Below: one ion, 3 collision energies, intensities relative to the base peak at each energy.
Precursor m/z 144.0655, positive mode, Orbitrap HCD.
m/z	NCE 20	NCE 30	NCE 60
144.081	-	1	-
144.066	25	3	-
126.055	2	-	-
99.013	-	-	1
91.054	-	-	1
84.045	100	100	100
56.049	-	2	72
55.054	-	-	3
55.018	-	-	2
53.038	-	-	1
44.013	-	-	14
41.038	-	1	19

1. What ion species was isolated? [M+H]+
2. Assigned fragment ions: 84.045 C4H6NO+; 56.049 C3H6N+; 44.013 CH2NO+; 41.038 C3H5+
3. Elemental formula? C6H9NO3
4. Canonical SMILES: O=C(O)CC1CCC(=O)N1
